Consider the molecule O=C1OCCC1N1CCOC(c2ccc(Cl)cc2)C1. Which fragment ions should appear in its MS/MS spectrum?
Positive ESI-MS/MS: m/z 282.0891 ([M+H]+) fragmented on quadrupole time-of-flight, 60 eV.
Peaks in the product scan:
91.0548:52 101.0390:60 102.0467:81 103.0542:63 118.0652:48 125.0160:56 130.0654:999 137.0154:96 143.0734:45 153.0340:44 164.0265:169 166.0420:55
Ion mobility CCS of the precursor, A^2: 167.7
